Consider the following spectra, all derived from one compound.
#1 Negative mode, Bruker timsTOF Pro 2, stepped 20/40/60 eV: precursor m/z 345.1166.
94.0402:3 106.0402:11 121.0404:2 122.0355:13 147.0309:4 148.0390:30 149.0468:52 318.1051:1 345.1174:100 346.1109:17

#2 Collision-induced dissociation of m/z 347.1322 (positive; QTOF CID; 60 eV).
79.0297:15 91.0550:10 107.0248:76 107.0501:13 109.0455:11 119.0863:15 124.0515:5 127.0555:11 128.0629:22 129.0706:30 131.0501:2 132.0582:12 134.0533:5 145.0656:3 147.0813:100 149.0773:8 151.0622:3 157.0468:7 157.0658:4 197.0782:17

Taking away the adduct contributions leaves 346.1239 from 345.1166 as [M-H]-, 346.1249 from 347.1322 as [M+H]+.
1. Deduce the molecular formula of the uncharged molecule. C17H16F2N4O2
2. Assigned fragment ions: from the [M-H]- precursor, 149.0468 C6H5N4O-; 147.0309 C6H3N4O-; 122.0355 C5H4N3O-; 106.0402 C5H4N3-
3. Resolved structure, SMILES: O(c1ccc2c(c1)CCCC2Nc1ncnc2onc(C)c12)C(F)F
